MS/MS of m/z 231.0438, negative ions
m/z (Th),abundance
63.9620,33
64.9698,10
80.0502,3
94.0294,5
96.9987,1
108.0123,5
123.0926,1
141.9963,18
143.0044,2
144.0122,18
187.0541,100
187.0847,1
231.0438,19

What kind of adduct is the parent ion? [M-H]-
Neutral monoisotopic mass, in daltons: 232.0518
Formula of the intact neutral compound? C8H12N2O4S
Substructure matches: carboxylic acid; sulfonamide
Canonical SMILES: c1c(S(=O)(=O)N(C)C)cc(C(=O)O)n1C
Which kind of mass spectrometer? Orbitrap ID-X
CE: merged NCE 15/20/60
